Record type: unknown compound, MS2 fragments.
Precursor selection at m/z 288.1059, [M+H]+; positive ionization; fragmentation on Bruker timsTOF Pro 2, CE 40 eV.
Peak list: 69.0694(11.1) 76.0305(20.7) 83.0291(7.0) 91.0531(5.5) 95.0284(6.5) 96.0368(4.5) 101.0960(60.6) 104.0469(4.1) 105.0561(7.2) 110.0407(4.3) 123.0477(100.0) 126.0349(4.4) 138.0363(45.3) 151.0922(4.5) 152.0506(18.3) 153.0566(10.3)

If [M+H]+ is correct, the neutral compound is 288.1059 - 1.0073 = 287.0986 Da.
31 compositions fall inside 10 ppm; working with C13H18FNO3S (-1.8 ppm; RDBE 5).
How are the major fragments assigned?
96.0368 C6H5F+, loss of C7H14NO3S
95.0284 C6H4F+, loss of C7H15NO3S
91.0531 C7H7+, loss of C6H12FNO3S
83.0291 C5H4F+, loss of C8H15NO3S
76.0305 C6H4+, loss of C7H15FNO3S
69.0694 C5H9+, loss of C8H10FNO3S
Product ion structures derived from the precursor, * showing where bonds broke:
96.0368 *c1ccc(F)c(*)c1
95.0284 *c1ccc(F)c(*)c1
69.0694 *CCCCC*
What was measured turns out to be COc1cc(S(=O)(=O)NC2CCCCC2)ccc1F, i.e. C13H18FNO3S.
